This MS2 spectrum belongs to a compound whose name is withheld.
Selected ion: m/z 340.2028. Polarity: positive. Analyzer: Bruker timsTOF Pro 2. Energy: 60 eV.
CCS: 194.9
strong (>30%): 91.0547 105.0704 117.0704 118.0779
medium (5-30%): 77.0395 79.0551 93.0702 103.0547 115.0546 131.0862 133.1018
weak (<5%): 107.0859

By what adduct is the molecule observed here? [M+H]+. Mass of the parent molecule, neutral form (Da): 339.1947. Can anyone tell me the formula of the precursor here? C20H26N3O2+. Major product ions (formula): 133.1018 C10H13+, 118.0779 C9H10+, 117.0704 C9H9+, 105.0704 C8H9+, 91.0547 C7H7+. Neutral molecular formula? C20H25N3O2. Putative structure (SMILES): CC(C)c1ccc(CN2CCN(C(=O)c3cc[nH]c(=O)c3)CC2)cc1. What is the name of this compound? 4-(4-{[4-(propan-2-yl)phenyl]methyl}piperazine-1-carbonyl)-1,2-dihydropyridin-2-one.
